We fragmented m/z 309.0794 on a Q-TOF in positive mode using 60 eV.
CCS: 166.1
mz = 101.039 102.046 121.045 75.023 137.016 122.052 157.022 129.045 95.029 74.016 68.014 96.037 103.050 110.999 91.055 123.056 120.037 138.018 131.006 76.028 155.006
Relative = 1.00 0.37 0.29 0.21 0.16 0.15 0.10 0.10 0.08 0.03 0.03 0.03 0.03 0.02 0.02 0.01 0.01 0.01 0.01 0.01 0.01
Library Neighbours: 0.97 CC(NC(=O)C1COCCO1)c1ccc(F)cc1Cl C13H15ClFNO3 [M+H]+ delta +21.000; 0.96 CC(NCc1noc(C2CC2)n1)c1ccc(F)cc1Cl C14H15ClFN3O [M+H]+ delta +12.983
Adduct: [M+H]+
Formula: C15H14ClFN2O2
Precursor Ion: C15H15ClFN2O2+
Fragments: 157.022 C8H7ClF+, 137.016 C8H6Cl+, 122.052 C8H7F+, 121.045 C8H6F+, 101.039 C8H5+, 95.029 C6H4F+, 75.023 C6H3+
Smiles: CC(NC(=O)c1conc1C1CC1)c1ccc(F)cc1Cl
